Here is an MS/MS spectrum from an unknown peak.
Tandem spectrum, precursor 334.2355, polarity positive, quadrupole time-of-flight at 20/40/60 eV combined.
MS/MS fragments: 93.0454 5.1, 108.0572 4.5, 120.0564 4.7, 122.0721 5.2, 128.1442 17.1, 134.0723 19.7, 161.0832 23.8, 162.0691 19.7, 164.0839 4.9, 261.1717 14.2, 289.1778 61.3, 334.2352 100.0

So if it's [M+H]+, the molecule itself is 334.2355 - 1.0073 = 333.2282 Da.
Mass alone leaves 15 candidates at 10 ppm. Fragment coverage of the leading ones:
C16H27N7O +1.5 ppm, 100%
C13H28FN7O2 -1.9 ppm, 67%
C15H31N3O5 +5.6 ppm, 65%
Given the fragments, C16H27N7O is the most plausible formula (+1.5 ppm; RDBE 7).
Fragment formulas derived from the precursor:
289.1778 C14H21N6O+, loss of dimethylamine or ethylamine (C2H7N)
128.1442 C8H18N+, loss of C8H10N6O
93.0454 C5H5N2+, loss of C11H23N5O
The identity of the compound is Cc1c(C(=O)NC(CC(C)C)CN(C)C)nnn1-c1ccn(C)n1, formula C16H27N7O.
